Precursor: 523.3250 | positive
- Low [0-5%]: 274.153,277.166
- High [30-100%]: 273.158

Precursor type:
[2M+Na]+
Which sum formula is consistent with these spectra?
C14H22N2O2
MS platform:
Bruker timsTOF Pro 2
Collision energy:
20 eV
CCS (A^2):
226.1
